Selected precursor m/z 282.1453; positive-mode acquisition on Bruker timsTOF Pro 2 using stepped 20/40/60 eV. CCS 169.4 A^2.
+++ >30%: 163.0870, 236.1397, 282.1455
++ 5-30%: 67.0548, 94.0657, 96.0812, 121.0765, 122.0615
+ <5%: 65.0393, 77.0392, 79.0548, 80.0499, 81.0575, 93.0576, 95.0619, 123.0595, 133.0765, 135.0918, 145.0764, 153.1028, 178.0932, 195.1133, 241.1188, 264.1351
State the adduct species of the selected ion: [M+H]+
Give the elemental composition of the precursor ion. C13H20N3O4+
Which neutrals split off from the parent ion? CH2O2 (formic acid (or H2O + CO)) to 236.1397
Which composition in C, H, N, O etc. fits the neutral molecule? C13H19N3O4
Q: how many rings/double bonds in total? 6
Functional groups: carboxylic acid; amide; alcohol; pyrimidine
SMILES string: Cc1ncc(C(=O)NCC(C)(O)C(=O)O)c(C(C)C)n1
